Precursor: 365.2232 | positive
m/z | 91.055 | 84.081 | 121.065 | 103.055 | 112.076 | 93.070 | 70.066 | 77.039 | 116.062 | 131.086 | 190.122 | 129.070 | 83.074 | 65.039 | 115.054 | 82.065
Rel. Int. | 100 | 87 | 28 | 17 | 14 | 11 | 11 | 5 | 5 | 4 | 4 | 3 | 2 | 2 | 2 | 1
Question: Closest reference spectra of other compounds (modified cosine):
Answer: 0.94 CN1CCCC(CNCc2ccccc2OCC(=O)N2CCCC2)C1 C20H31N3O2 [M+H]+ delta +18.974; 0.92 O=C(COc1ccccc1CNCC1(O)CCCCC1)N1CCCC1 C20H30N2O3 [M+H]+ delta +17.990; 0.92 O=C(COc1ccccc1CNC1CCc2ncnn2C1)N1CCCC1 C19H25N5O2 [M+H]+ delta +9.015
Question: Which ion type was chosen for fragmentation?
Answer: [M+H]+
Question: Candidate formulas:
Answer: C15H30ClFN6O (+1.5 ppm), C23H28N2O2 (+2.3 ppm), C16H33FN4S2 (+7.8 ppm); 33 CHNOPSFCl formulas within 10 ppm
Question: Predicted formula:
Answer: C23H28N2O2
Question: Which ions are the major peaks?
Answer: 121.065 C8H9O+, 91.055 C7H7+, 84.081 C5H10N+
Question: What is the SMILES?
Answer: O=C(COc1ccccc1CNCC1(c2ccccc2)CC1)N1CCCC1
Question: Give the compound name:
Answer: 2-[2-({[(1-phenylcyclopropyl)methyl]amino}methyl)phenoxy]-1-(pyrrolidin-1-yl)ethan-1-one
Question: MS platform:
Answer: Bruker timsTOF Pro 2
Question: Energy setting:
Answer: 60 eV
Question: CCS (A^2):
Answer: 191.4
